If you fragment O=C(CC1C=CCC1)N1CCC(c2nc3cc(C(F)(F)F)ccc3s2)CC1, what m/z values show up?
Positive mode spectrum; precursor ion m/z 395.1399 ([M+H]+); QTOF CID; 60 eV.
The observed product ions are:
+++, over 30%: 67.054, 82.065, 94.065, 95.073, 204.010, 241.017, 242.025, 244.041, 254.025, 255.033, 270.057
++, 5 to 30%: 287.081
